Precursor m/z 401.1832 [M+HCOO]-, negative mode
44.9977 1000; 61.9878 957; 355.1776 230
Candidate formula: C19H24N4O3
Note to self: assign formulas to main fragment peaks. 355.1776 C19H23N4O3-
Number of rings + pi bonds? 10
Instrument: Orbitrap ID-X
Energy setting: NCE 15%
